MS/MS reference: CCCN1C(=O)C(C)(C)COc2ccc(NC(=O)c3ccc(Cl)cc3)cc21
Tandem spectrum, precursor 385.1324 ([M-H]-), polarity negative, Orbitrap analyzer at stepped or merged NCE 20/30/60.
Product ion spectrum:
<productMz>385.1314 342.0763 286.0141 285.0065 272.0347 271.0272 175.0140 161.0348 119.0244</productMz>
<int>57 76 21 4 2 5 100 2 3</int>
